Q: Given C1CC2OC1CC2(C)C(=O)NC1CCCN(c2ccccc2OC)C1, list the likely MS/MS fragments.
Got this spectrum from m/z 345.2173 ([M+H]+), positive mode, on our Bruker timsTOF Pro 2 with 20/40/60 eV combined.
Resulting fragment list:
{345.2188, 100} <C20H29N2O3+>, {190.1231, 51} <C12H16NO+>, {222.1492, 26} <C13H20NO2+>, {162.0919, 12} <C10H12NO+>, {174.0918, 9} <C11H12NO+>, {160.0762, 6} <C10H10NO+>, {147.0683, 5} <C9H9NO+>, {130.0657, 4} <C9H8N+>, {159.1045, 4} <C11H13N+>, {178.1231, 4} <C11H16NO+>, {111.0810, 4} <C7H11O+>, {133.0528, 4} <C8H7NO+>, {93.0706, 3} <C7H9+>, {134.0605, 3} <C8H8NO+>, {136.0763, 3} <C8H10NO+>, {146.0604, 3} <C9H8NO+>, {120.0448, 3} <C7H6NO+>, {131.0730, 3} <C9H9N+>, {77.0394, 3} <C6H5+>, {91.0549, 2} <C7H7+>
